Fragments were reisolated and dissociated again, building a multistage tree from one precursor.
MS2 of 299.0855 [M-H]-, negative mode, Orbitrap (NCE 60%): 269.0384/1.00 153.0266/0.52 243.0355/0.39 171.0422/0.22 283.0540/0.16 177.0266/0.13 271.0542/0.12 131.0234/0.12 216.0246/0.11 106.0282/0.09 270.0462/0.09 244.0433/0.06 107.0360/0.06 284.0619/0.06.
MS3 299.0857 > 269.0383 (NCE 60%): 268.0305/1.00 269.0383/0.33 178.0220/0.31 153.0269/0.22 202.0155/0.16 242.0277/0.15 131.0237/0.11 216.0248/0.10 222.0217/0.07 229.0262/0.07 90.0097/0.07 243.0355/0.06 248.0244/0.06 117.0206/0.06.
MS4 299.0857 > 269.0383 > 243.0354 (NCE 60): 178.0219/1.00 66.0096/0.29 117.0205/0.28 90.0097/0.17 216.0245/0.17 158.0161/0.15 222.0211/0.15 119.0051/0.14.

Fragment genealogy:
C14H9F2N6- -(C2H6)-> C12H3F2N6- -(CN)-> C11H3F2N5-
Provide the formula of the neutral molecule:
C14H10F2N6
Connectivity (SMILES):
CCn1cnc2c(Nc3cc(F)cc(F)c3)nc(C#N)nc21
What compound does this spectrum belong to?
Cruzain-IN-1
